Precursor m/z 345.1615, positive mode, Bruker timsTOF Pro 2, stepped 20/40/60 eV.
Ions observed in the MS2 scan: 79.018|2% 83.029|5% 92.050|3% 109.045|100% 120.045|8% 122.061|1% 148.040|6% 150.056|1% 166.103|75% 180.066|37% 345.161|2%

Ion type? [M+H]+. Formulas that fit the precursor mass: C19H21FN2O3 (+1.8 ppm), C15H20N8S (+3.1 ppm), C27H20 (-6.6 ppm), C12H24N8S2 (-6.7 ppm), C12H26FN2O6P (+8.6 ppm); 62 CHNOPSFCl formulas within 10 ppm. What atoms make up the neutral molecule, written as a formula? C19H21FN2O3. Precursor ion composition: C19H22FN2O3+. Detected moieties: ester; amide; methoxy; benzene ring; aryl fluoride. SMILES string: COC(=O)c1c(C)[nH]c(C(=O)N(Cc2ccccc2F)C2CC2)c1C. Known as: methyl 5-{cyclopropyl[(2-fluorophenyl)methyl]carbamoyl}-2,4-dimethyl-1H-pyrrole-3-carboxylate.
